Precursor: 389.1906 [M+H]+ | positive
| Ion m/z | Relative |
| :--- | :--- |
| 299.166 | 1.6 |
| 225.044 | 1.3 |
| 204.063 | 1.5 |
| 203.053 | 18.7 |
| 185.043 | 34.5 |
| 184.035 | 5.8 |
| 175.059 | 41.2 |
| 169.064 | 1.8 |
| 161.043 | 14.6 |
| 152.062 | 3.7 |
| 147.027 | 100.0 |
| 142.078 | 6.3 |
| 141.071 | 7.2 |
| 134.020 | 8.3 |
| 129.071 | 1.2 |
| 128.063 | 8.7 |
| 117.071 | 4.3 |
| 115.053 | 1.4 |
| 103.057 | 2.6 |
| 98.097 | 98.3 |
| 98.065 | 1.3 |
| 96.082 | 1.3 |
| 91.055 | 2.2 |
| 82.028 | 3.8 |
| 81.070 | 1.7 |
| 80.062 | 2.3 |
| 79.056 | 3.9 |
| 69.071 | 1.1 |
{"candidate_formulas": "C18H26F6O2 (-1.0 ppm), C17H27F2N4O2P (-1.7 ppm), C16H31F2O6P (+1.8 ppm), C21H28N2O3S (+3.2 ppm), C14H28F3N4O3P (-4.6 ppm); 92 CHNOPSFCl formulas within 10 ppm", "formula": "C21H28N2O3S", "precursor_ion": "C21H29N2O3S+", "smiles": "c12ccccc1c(CCCC(=O)N1CCCC(N(C)CC(=O)O)CC1)cs2", "name": "2-({1-[4-(1-benzothiophen-3-yl)butanoyl]azepan-4-yl}(methyl)amino)acetic acid", "instrument": "Bruker timsTOF Pro 2", "collision_energy": "60 eV", "ccs": "183.5"}
